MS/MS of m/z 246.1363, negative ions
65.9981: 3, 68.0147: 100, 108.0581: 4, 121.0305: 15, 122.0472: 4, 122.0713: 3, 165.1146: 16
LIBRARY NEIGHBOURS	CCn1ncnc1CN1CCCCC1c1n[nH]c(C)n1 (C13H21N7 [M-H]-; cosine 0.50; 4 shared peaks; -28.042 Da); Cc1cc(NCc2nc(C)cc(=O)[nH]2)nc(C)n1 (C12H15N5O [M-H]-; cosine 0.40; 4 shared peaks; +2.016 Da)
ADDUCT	[M-H]-
CANDIDATE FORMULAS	C12H17N5O (+1.1 ppm), C9H18FN5O2 (-3.5 ppm), C11H22ClN3O (-6.3 ppm), C11H21NO5 (+6.5 ppm); 7 CHNOPSFCl formulas within 10 ppm
FORMULA	C12H17N5O
FRAGMENTS	165.1146 C8H13N4-; 122.0713 C6H8N3-; 108.0581 C5H6N3-; 68.0147 C3H2NO-; 65.9981 C3NO-
SMILES	Cc1nc(C2CCCCN2Cc2ccon2)n[nH]1
INSTRUMENT	Bruker timsTOF Pro 2
COLLISION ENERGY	40 eV
CCS	158.2
